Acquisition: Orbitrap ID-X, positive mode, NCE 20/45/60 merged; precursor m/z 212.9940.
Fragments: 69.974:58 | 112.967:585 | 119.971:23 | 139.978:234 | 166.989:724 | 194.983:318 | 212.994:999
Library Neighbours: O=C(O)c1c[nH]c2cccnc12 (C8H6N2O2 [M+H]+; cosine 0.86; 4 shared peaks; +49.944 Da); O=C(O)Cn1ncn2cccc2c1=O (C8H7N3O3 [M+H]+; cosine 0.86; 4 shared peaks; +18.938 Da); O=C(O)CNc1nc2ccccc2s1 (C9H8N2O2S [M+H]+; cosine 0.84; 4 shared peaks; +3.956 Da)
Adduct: [M+H]+
Candidate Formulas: C5H3F3N2O2S (0.0 ppm), C4H6Cl2N4O2 (-0.3 ppm), C6H7F2O2PS (-2.5 ppm), C7H7ClF2OS (-3.3 ppm), C9H5ClO4 (-4.3 ppm); 7 CHNOPSFCl formulas within 5 ppm
Formula: C5H3F3N2O2S
Smiles: FC(F)(F)c1sc(N)nc1C(=O)O
